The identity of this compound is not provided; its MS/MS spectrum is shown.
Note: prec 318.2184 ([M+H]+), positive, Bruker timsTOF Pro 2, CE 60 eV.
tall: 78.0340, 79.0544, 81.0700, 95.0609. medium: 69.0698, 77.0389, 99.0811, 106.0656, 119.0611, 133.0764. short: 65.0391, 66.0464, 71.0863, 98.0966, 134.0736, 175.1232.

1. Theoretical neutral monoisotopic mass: 317.2103
2. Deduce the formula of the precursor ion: C18H28N3O2+
3. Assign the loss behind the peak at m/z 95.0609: C13H21NO2
4. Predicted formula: C18H27N3O2
5. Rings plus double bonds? 7
6. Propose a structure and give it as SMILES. n1ccccc1NC1CCC(NC(=O)C2(C)CCOCC2)CC1
